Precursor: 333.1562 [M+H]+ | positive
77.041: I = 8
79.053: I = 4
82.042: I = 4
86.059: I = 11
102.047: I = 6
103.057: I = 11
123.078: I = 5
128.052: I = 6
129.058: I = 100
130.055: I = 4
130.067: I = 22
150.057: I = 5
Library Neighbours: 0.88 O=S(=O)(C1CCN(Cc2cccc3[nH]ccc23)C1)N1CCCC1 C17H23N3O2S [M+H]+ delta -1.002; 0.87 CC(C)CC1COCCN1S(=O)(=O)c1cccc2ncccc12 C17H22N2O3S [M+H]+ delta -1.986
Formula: C16H20N4O4
Fragments: 150.057 C8H8NO2+, 130.055 C8H6N2+, 82.042 C3H4N3+
Groups: carboxylic acid; amide; pyrazole
Smiles: CCCC(C(=O)O)n1ccc(NC(=O)c2noc3c2CCCC3)n1
Name: 2-[3-(4,5,6,7-tetrahydro-1,2-benzoxazole-3-amido)-1H-pyrazol-1-yl]pentanoic acid
Instrument: Bruker timsTOF Pro 2
Collision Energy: 60 eV
Ccs: 184.3
